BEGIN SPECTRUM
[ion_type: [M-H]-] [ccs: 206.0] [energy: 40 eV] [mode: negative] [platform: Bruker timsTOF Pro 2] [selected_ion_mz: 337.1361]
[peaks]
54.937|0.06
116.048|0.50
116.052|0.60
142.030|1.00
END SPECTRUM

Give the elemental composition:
C20H19FN2O2
Assigned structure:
c1(C2CN(C(=O)Cc3ccc(C#N)cc3)CC(C)O2)ccc(F)cc1
